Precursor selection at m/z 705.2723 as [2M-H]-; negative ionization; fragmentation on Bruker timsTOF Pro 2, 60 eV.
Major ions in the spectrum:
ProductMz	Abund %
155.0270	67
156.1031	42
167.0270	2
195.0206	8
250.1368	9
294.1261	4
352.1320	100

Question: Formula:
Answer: C18H24ClNO4
Question: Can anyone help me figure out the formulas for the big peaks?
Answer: 352.1320 C18H23ClNO4-; 156.1031 C8H14NO2-; 155.0270 C8H8ClO-
Question: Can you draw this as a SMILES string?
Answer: Cc1cc(OCC(=O)N2CCCC(CCC(=O)O)C2)cc(C)c1Cl
